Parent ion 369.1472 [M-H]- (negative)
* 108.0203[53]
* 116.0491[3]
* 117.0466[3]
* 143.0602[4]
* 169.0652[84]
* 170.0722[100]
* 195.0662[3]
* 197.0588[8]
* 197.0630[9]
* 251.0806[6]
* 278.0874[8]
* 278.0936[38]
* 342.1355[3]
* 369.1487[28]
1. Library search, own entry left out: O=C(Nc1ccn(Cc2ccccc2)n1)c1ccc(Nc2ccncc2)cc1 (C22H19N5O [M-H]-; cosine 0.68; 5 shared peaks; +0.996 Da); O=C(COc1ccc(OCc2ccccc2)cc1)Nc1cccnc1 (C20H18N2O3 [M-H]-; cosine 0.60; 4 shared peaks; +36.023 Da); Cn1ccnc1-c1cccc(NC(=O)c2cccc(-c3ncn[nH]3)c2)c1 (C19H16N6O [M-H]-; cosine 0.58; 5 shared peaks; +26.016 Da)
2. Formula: C21H18N6O
3. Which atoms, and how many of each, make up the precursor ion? C21H17N6O-
4. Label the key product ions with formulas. 170.0722 C10H8N3-, 117.0466 C7H5N2-, 108.0203 C4H2N3O-
5. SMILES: O=C(Nc1cnn(Cc2ccccc2)c1)c1ccc(Nc2ncccn2)cc1
6. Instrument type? Bruker timsTOF Pro 2
7. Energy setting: 40 eV
8. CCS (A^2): 205.8
